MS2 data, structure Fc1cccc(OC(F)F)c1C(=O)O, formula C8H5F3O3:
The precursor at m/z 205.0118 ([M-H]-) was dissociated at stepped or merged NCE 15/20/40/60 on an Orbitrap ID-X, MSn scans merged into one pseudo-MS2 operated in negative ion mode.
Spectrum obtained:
41.003 ... 17
49.008 ... 3
63.024 ... 2
65.003 ... 7
91.019 ... 25 = C6H3O-
93.014 ... 2 = C6H2F-
111.025 ... 100 = C6H4FO-
161.021 ... 5 = C7H4F3O-
